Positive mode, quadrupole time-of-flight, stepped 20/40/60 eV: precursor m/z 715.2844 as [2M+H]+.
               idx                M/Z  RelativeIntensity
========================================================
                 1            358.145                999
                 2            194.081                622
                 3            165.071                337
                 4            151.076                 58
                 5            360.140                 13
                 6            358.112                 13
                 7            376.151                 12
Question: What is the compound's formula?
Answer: C20H20FNO4
Question: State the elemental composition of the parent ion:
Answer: C40H41F2N2O8+
Question: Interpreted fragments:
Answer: 358.145 C20H21FNO4+, 194.081 C10H12NO3+, 165.071 C10H10FO+, 151.076 C9H11O2+
Question: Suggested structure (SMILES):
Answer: O=C(NC1CCCOc2c(F)cccc21)c1ccc2c(c1)OCCCO2
